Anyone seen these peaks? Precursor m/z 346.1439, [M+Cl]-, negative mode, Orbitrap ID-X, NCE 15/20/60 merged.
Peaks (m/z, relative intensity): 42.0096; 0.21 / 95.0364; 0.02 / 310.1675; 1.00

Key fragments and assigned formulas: 310.1675 C17H20N5O-
Formula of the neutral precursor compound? C17H21N5O
Groups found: amide, benzene ring, pyrrolidine
Please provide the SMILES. O=C(N1CCC(c2nn[nH]n2)C1)C1(c2ccccc2)CCCC1
